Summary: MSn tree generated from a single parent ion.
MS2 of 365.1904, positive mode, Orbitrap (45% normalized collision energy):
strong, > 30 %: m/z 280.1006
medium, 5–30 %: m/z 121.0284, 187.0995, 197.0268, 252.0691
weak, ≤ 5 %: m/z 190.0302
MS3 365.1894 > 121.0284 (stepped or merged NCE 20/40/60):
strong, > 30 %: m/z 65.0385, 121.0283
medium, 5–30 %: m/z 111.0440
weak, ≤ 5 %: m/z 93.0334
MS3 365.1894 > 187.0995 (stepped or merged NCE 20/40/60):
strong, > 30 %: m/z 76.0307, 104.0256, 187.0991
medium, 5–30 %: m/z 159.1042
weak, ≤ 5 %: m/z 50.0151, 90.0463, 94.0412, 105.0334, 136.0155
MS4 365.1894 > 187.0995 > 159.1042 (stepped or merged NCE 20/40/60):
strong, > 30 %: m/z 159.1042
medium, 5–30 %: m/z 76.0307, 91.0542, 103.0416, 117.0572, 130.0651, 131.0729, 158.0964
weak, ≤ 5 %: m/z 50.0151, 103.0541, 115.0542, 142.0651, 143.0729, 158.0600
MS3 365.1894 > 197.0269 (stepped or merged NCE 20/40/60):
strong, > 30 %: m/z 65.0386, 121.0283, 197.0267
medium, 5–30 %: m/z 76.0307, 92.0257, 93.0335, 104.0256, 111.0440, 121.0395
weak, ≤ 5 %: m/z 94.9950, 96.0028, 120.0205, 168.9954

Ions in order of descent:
C19H29N2O3S+ -(C7H16NO2S)-> C12H13NO+ -(CO)-> C11H13N+
C19H29N2O3S+ -(C10H20N2)-> C9H9O3S+
1. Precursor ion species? [M+H]+
2. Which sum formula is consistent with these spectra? C19H28N2O3S
3. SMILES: c1cc(C(=O)N2CCCC2CN2CCCCC2)ccc1S(=O)(=O)CC
